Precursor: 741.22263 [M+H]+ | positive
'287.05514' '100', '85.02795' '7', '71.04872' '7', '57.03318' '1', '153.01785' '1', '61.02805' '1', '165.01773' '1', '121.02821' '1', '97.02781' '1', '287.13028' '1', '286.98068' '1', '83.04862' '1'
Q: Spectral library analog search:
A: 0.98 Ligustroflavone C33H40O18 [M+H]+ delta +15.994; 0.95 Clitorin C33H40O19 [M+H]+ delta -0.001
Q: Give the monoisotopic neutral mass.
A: 740.2164
Q: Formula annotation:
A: C33H40O19
Q: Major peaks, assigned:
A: 287.05514 C15H11O6+; 85.02795 C4H5O2+; 71.04872 C4H7O+
Q: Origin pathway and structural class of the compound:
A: Shikimates and Phenylpropanoids / Flavonoids / Flavonols
Q: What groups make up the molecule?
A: phenol; alcohol; glycoside; benzene ring
Q: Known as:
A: Robinin
Q: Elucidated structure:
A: CC1OC(OCC2OC(Oc3c(-c4ccc(O)cc4)oc4cc(OC5OC(C)C(O)C(O)C5O)cc(O)c4c3=O)C(O)C(O)C2O)C(O)C(O)C1O
Q: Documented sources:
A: Melilotus officinalis, Phaseolus vulgaris, Oxytropis muricata, among others
Q: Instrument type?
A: Orbitrap ID-X
Q: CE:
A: NCE 60%
